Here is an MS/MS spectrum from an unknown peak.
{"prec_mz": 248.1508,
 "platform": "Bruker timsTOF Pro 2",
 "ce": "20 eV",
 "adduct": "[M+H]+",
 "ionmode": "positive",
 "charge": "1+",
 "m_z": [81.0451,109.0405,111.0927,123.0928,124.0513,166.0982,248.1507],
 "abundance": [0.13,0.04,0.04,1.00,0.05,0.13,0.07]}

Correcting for [M+H]+, the parent compound comes out at 248.1508 - 1.0073 = 247.1435 Da.
Tolerance 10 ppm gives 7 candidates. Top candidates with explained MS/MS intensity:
C12H17N5O +0.9 ppm, 100%
C9H18FN5O2 -3.8 ppm, 85%
C10H22N3O2P -5.8 ppm, 85%
C7H17F4N5 +6.1 ppm, 3%
Fragment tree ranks C12H17N5O first (+0.9 ppm, RDBE 7).
Given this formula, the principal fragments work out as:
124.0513 C5H6N3O+, loss of C7H12N2
123.0928 C7H11N2+, loss of C5H7N3O
111.0927 C6H11N2+, loss of C6H7N3O
109.0405 C5H5N2O+, loss of C7H13N3
81.0451 C4H5N2+, loss of C8H13N3O
Candidate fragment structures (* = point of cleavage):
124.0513 *Nc1nc(C2CC2)no1
123.0928 *Cc1cnn(CCC)c1
111.0927 *c1cnn(CCC)c1
109.0405 *c1nc(C2CC2)no1
The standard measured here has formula C12H17N5O and structure CCCn1cc(CNc2nc(C3CC3)no2)cn1.
